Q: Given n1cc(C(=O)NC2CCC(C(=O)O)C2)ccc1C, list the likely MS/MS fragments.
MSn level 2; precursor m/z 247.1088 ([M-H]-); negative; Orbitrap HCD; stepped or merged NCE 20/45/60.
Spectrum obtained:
Ion m/z|int
247.1082|100
92.0503|45
203.0482|8
41.9982|7
135.0561|4
111.0448|3
203.1180|3
